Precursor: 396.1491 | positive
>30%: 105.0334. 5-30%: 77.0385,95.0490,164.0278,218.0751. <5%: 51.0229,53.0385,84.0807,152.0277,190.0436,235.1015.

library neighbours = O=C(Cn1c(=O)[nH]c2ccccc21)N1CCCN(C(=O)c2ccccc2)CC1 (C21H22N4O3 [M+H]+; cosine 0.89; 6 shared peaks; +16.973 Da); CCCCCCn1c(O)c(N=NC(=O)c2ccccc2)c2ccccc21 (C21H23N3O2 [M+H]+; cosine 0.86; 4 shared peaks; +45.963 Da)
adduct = [M+H]+
neutral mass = 395.1416
candidate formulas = C20H21N5O2S (+0.6 ppm), C9H21ClF3N9O3 (+2.6 ppm), C17H28ClFNO4P (-2.6 ppm), C18H28Cl2FNO3 (-3.0 ppm); 63 CHNOPSFCl formulas within 5 ppm
formula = C20H21N5O2S
diagnostic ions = 105.0334 = benzoyl, 84.0807 = tetrahydropyridinium (piperidine type), 77.0385 = phenyl
rdbe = 13
smiles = O=C(CNC(=O)c1ccccc1)NC1CCN(c2nc3cccnc3s2)CC1
instrument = Orbitrap ID-X
collision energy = 60% (normalized)
